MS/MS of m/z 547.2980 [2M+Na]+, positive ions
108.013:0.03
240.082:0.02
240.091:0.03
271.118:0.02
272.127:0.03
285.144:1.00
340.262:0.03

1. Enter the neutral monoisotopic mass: 262.1542
2. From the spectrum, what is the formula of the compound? C12H18N6O
3. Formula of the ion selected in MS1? C24H36N12NaO2+
4. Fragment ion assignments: 285.144 C12H18N6NaO+
5. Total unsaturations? 7
6. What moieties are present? amide, pyrazole
7. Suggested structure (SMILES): Cc1cc(CNc2[nH]ncc2C(=O)N(C)C)nn1C
8. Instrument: Bruker timsTOF Pro 2
9. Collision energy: 20/40/60 eV combined
10. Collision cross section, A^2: 221.0
